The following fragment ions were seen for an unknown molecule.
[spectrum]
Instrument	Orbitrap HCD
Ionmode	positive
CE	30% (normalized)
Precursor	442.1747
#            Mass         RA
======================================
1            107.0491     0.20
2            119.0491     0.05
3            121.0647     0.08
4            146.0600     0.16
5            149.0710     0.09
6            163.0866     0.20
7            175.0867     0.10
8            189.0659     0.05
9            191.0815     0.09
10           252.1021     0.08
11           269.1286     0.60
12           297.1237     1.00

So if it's [M+H]+, the molecule itself is 442.1747 - 1.0073 = 441.1674 Da.
94 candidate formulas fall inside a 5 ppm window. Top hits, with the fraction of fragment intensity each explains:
C19H20FN9O3 +0.2 ppm, 100%
C21H23F4N3O3 -0.3 ppm, 100%
C26H23N3O4 -3.2 ppm, 100%
Equal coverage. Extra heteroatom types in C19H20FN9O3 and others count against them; C26H23N3O4 stands (-3.2 ppm, RDBE 17).
What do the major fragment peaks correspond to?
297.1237 C17H17N2O3+, loss of C9H7NO
269.1286 C16H17N2O2+, loss of C10H7NO2
175.0867 C10H11N2O+, loss of C16H13NO3
163.0866 C9H11N2O+, loss of C17H13NO3
149.0710 C8H9N2O+, loss of C18H15NO3
146.0600 C9H8NO+, loss of C17H16N2O3
107.0491 C7H7O+, loss of C19H17N3O3
Our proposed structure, COc1ccc(C=NNC(=O)COc2ccccc2)cc1COc1cccc2cccnc12, matches the formula C26H23N3O4.
